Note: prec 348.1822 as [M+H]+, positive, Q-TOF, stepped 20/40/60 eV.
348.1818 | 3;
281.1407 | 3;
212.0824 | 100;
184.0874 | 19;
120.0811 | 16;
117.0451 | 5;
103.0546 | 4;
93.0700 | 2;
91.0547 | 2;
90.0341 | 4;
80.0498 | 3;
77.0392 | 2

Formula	C20H21N5O
Precursor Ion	C20H22N5O+
Fragments	212.0824 C12H10N3O+; 184.0874 C11H10N3+; 120.0811 C8H10N+; 117.0451 C7H5N2+; 90.0341 C6H4N+
Groups	amide, benzene ring, pyrrolidine
Smiles	C1CC(c2ccc[nH]2)N(C(=O)c2ccc(-c3nc(C4CC4)n[nH]3)cc2)C1
Name	3-cyclopropyl-5-{4-[2-(1H-pyrrol-2-yl)pyrrolidine-1-carbonyl]phenyl}-1H-1,2,4-triazole
